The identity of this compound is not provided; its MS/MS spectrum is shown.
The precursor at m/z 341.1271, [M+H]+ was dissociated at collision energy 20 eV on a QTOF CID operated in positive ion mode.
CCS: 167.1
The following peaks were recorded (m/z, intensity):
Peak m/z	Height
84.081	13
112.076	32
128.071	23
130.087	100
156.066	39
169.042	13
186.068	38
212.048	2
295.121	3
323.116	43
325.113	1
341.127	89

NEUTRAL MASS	340.1190
PRECURSOR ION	C16H22ClN2O4+
FRAGMENTS	323.116 C16H20ClN2O3+, 156.066 C7H10NO3+, 130.087 C6H12NO2+
NEUTRAL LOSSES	H2O (water) to 323.116
DIAGNOSTIC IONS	84.081 = tetrahydropyridinium (piperidine type)
FORMULA	C16H21ClN2O4
RDBE	7
GROUPS	carboxylic acid; methoxy; urea; benzene ring; piperidine; aryl chloride
NAME	1-{[2-(4-chloro-3-methoxyphenyl)ethyl]carbamoyl}piperidine-3-carboxylic acid
SMILES	COc1cc(CCNC(=O)N2CCCC(C(=O)O)C2)ccc1Cl
